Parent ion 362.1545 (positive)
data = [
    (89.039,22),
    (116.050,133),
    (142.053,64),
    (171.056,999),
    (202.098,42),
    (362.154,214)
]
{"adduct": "[M+H]+", "formula": "C18H23N3O3S", "rdbe": "9", "groups": "amide; sulfone; benzene ring; pyrazole", "smiles": "CN(C(=O)c1ccn(-c2ccccc2)n1)C1CCCCC1S(C)(=O)=O", "instrument": "Bruker timsTOF Pro 2", "collision_energy": "20/40/60 eV combined", "ccs": "184.7"}
